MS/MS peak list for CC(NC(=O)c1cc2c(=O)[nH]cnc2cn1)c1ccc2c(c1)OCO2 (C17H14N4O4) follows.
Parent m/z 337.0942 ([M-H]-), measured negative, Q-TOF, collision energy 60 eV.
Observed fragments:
# HIGH
145.0282,146.0365
# MID
171.0309,120.0456,90.0223,119.0250,103.0302,118.0411,144.0207,148.0407,118.0169,116.0250
Ion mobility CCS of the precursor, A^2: 187.4
